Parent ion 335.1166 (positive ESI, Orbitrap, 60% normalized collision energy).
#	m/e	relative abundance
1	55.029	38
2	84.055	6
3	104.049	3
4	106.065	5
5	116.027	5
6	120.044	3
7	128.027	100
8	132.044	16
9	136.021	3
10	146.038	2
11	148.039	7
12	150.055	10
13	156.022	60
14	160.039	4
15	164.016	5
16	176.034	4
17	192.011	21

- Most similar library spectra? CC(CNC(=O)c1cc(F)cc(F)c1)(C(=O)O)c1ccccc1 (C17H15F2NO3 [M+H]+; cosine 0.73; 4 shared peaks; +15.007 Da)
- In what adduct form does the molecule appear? [M+H]+
- Neutral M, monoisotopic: 334.1100
- Candidate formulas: C15H18N4O3S (-1.9 ppm), C12H24F2O4S2 (+2.7 ppm), C16H19N2O4P (+3.2 ppm), C15H16ClFN6 (-4.7 ppm); 37 CHNOPSFCl formulas within 5 ppm
- Best-fit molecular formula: C15H18N4O3S
- Fragment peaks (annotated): 192.011 C9H6NO2S+; 156.022 C5H6N3OS+; 128.027 C4H6N3S+
- Structure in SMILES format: CC(C)OC(=O)c1cccc(NC(=O)CSc2nncn2C)c1
- Substance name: isopropyl 3-({[(4-methyl-4H-1,2,4-triazol-3-yl)sulfanyl]acetyl}amino)benzoate
